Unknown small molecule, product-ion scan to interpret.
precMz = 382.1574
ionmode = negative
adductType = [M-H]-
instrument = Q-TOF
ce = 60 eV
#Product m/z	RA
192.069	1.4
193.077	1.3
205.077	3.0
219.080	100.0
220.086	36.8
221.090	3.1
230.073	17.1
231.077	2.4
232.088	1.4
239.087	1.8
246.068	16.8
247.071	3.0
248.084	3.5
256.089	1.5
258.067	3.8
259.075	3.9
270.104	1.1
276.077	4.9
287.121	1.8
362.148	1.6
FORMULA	C21H22FN3O3
SMILES	COC(C(=O)Nc1ccc2[nH]c(Cc3ccccc3F)nc2c1)C1CCOC1
